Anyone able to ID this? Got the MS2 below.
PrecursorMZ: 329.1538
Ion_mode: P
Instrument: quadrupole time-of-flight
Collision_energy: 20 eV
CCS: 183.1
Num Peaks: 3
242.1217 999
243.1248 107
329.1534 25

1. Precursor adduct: [M+H]+
2. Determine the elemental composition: C15H24N2O4S
3. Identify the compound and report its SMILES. CC(C)(C)c1ccc(S(=O)(=O)CCNC(=O)NCCO)cc1
